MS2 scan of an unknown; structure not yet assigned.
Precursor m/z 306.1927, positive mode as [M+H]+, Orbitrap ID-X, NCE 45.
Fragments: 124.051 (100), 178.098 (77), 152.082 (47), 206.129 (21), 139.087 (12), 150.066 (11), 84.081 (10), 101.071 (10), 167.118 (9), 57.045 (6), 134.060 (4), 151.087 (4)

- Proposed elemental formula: C15H23N5O2
- Write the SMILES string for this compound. CCOc1cc(N2CCC(N3CCCNC3=O)CC2)ncn1
